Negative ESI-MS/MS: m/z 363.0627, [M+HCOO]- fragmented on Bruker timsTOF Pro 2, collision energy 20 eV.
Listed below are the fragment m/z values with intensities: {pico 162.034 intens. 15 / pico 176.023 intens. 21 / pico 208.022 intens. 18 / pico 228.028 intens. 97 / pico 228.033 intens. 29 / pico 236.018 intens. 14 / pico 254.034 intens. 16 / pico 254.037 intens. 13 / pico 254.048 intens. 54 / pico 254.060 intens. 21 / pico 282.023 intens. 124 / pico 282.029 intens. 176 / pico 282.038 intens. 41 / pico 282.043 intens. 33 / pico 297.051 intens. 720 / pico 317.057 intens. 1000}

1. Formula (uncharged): C16H12F2N2OS
2. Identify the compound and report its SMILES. c1c(C(=O)NC(C)c2cccc(F)c2F)ccc2ncsc12
3. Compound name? N-[1-(2,3-difluorophenyl)ethyl]-1,3-benzothiazole-6-carboxamide
